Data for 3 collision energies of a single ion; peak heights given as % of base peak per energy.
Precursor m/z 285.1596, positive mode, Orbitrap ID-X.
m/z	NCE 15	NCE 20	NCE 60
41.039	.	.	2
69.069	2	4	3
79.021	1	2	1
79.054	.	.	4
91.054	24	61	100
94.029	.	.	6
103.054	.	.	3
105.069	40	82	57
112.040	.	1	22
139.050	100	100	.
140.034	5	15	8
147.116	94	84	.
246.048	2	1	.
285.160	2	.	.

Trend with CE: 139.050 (C6H7N2O2+) dominant early, 91.054 (C7H7+) dominant late.
ADDUCT: [M+H]+
FRAGMENTS: 147.116 C11H15+, 139.050 C6H7N2O2+, 91.054 C7H7+
FORMULA: C17H20N2O2
NAME: N-(2,2-dimethyl-1-phenylpropyl)-6-oxo-1,6-dihydropyridine-2-carboxamide
SMILES: c1(=O)cccc(C(=O)NC(c2ccccc2)C(C)(C)C)[nH]1
